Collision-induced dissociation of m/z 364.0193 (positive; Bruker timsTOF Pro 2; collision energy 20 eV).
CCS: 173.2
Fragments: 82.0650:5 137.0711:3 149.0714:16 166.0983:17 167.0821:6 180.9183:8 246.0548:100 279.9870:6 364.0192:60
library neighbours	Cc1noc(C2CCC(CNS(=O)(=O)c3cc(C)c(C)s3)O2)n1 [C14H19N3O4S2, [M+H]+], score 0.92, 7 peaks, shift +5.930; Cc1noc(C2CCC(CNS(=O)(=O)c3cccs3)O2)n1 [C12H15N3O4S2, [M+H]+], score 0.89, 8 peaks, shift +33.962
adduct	[M+H]+
candidate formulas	C12H14ClN3O4S2 (+1.6 ppm), C15H5ClF3N5O (-4.0 ppm), C16H6ClN7S (+7.2 ppm), C11H7ClN9O2P (-7.9 ppm); 145 CHNOPSFCl formulas within 10 ppm
formula	C12H14ClN3O4S2
fragments	246.0548 C8H12N3O4S+, 166.0983 C8H12N3O+, 149.0714 C8H9N2O+
smiles	Cc1noc(C2CCC(CNS(=O)(=O)c3ccc(Cl)s3)O2)n1
